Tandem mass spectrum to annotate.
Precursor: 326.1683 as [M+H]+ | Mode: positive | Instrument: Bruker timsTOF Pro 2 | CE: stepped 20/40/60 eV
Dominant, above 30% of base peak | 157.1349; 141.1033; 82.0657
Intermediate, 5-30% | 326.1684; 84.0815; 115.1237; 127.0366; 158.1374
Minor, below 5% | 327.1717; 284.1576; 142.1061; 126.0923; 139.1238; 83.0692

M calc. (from [M+H]+): 326.1683 - 1.0073 = 325.1610 Da
Formula: C16H21F2N3O2, +2.6 ppm, RDBE 7 (one of 30 candidates at 10 ppm).
Peak-by-peak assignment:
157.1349 C8H17N2O+, loss of C8H5F2NO
141.1033 C7H13N2O+, loss of C9H9F2NO
115.1237 C6H15N2+, loss of C10H7F2NO2
84.0815 C5H10N+, loss of C11H12F2N2O2
82.0657 C5H8N+, loss of C11H14F2N2O2
Output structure CC(=O)N1CCC(CN(C)C(=O)NCc2cc(F)ccc2F)C1, formula C16H21F2N3O2.
